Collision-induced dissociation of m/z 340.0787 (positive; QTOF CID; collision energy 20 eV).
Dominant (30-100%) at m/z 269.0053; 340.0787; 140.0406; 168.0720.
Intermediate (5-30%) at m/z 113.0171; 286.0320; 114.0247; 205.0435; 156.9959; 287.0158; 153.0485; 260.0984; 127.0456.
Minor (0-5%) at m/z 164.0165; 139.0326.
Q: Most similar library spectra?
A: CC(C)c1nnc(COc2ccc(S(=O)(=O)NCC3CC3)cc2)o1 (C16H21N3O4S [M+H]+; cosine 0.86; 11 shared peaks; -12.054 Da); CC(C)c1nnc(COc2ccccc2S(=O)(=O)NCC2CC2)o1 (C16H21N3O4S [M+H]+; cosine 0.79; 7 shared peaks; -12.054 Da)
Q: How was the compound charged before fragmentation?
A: [M+H]+
Q: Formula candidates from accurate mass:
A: C14H17N3O3S2 (+0.9 ppm), C11H13ClF3N5O2 (+1.3 ppm), C11H16ClF2N5OS (-5.3 ppm), C17H11ClFN5 (+8.0 ppm), C10H18F4NO3PS (+9.8 ppm); 92 CHNOPSFCl formulas within 10 ppm
Q: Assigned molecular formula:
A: C14H17N3O3S2
Q: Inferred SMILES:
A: Cc1nnc(COc2ccc(S(=O)(=O)NCC3CC3)cc2)s1
